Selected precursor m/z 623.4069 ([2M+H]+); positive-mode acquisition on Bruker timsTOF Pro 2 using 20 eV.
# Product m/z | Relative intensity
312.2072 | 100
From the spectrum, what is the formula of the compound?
C19H25N3O
Precursor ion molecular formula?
C38H51N6O2+
Formula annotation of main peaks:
312.2072 C19H26N3O+
